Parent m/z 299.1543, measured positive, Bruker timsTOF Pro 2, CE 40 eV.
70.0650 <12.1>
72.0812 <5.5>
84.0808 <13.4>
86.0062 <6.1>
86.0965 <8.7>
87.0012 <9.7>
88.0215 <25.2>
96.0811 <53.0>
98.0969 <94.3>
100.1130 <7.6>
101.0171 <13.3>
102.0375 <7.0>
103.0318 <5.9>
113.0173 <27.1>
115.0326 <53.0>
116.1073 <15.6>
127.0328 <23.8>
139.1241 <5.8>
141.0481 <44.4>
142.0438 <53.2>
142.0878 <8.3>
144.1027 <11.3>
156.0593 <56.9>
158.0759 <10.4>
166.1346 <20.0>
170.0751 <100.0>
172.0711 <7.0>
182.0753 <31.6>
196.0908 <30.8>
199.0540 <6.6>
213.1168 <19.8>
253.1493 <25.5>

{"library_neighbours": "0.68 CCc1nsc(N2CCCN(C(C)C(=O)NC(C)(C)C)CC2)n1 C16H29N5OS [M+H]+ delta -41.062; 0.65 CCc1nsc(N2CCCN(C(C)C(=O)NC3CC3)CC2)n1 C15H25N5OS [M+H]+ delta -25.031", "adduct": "[M+H]+", "candidate_formulas": "C13H19F5N2 (+0.6 ppm), C13H22N4O2S (+2.3 ppm), C10H20F2N4O4 (+5.9 ppm); 27 CHNOPSFCl formulas within 10 ppm", "formula": "C13H22N4O2S", "name": "2-[4-(3-ethyl-1,2,4-thiadiazol-5-yl)-1,4-diazepan-1-yl]butanoic acid", "smiles": "CCc1nsc(N2CCCN(C(CC)C(=O)O)CC2)n1"}
